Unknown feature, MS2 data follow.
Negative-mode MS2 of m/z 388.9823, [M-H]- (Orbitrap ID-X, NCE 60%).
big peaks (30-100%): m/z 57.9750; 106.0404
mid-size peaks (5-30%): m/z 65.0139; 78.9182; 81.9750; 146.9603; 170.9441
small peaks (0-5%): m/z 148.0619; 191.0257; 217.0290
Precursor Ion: C14H10BrN6OS-
Fragments: 78.9182 Br-, 65.0139 C3HN2-
Formula: C14H11BrN6OS
Smiles: Cc1cc(-c2nnc3sc(COc4ccc(Br)cc4)nn23)n[nH]1
Name: 6-[(4-bromophenoxy)methyl]-3-(3-methyl-1H-pyrazol-5-yl)[1,2,4]triazolo[3,4-b][1,3,4]thiadiazole
